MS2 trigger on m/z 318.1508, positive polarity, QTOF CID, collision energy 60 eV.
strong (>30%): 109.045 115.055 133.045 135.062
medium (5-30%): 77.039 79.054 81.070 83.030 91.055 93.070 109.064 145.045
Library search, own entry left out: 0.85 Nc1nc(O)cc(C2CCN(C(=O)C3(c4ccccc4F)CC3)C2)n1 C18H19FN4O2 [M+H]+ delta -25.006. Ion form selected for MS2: [M+H]+. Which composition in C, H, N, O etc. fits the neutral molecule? C18H20FNO3. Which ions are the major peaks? 145.045 C10H6F+, 135.062 C9H8F+, 133.045 C9H6F+, 109.064 C7H9O+, 109.045 C7H6F+, 93.070 C7H9+, 91.055 C7H7+, 77.039 C6H5+. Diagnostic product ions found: 109.045 = fluorobenzyl; 91.055 = benzyl/tropylium; 77.039 = phenyl. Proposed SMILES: O=C(O)C1CC12CCN(C(=O)CC=Cc1ccc(F)cc1)CC2.
